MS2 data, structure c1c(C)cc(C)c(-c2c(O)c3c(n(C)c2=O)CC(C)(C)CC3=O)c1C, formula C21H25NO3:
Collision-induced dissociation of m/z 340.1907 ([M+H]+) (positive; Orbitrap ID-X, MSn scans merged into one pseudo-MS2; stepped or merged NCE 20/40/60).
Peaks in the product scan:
peak_list = [(55.0542, 33, "C4H7+"), (83.0490, 56, "C5H7O+"), (91.0541, 38), (94.0650, 26, "C6H8N+"), (105.0698, 50, "C8H9+"), (108.0806, 30), (109.0885, 31), (124.1120, 77), (133.1010, 100), (180.1019, 91, "C10H14NO2+"), (284.2008, 46, "C19H26NO+"), (340.1905, 42, "C21H26NO3+")]
